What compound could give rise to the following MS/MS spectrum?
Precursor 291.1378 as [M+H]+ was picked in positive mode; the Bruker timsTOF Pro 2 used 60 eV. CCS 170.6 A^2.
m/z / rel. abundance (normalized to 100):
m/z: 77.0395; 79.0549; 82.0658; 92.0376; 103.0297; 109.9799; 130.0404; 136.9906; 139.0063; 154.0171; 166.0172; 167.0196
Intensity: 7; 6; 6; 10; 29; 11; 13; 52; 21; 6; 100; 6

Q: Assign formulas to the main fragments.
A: 166.0172 C7H5ClN3+, 139.0063 C6H4ClN2+, 136.9906 C6H2ClN2+, 130.0404 C7H4N3+, 109.9799 C5HClN+, 103.0297 C6H3N2+, 92.0376 C5H4N2+, 77.0395 C6H5+
Q: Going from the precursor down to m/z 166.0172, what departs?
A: C8H15N
Q: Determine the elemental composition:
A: C15H19ClN4
Q: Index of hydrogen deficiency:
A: 8
Q: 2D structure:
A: N#Cc1cnc(N2CCCC(C3CCNC3)C2)c(Cl)c1
